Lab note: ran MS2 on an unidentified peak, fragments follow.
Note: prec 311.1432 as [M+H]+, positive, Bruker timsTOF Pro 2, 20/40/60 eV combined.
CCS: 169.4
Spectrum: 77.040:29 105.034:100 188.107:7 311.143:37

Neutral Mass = 310.1351
Precursor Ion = C15H23N2O3S+
Fragments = 188.107 C12H14NO+, 105.034 C7H5O+, 77.040 C6H5+
Diagnostic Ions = 105.034 = benzoyl, 77.040 = phenyl
Formula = C15H22N2O3S
Rdbe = 6
Groups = amide; sulfonamide; benzene ring; piperidine
Smiles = CCCS(=O)(=O)NC1CCCN(C(=O)c2ccccc2)C1
